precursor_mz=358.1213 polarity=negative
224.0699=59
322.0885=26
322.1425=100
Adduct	[M+Cl]-
Candidate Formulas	C18H23F2NS (-0.1 ppm), C12H22F5NO3 (-0.3 ppm), C20H21NO3 (-0.8 ppm), C12H23ClFN5O2 (-1.6 ppm), C15H30ClNS2 (+3.3 ppm); 18 CHNOPSFCl formulas within 5 ppm
Formula	C20H21NO3
Groups	lactone, amide, benzene ring
Smiles	O=C1CC(C(=O)Nc2cccc3ccccc23)C2(CCCCC2)O1
Instrument	Orbitrap ID-X
Collision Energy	15% (normalized)
